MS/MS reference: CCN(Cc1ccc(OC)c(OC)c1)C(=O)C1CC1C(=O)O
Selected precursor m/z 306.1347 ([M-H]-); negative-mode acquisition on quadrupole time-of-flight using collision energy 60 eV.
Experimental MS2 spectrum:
(163.0645,999) C9H9NO2-;(121.0296,768) C7H5O2-;(175.0641,565) C10H9NO2-;(203.0571,418);(135.0326,367) C7H5NO2-;(134.0239,253) C7H4NO2-;(107.0140,204);(93.0343,181) C6H5O-;(133.0181,168);(148.0403,145);(106.0303,130) C6H4NO-;(159.0455,93) C10H7O2-;(146.0358,62);(107.0389,60) C6H5NO-;(77.0408,38) C6H5-;(133.0668,31) C9H9O-
